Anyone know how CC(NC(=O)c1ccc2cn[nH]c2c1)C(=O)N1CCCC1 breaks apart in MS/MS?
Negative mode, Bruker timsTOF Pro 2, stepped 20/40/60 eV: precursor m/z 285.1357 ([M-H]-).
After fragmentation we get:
STRONG, >30%: 116.0386 [C7H4N2-] / 285.1364 [C15H17N4O2-]
MEDIUM, 5-30%: 115.0305 [C7H3N2-] / 117.0462 [C7H5N2-] / 142.0416 [C8H4N3-] / 143.0616 / 186.0676 [C10H8N3O-] / 214.0627 [C11H8N3O2-]
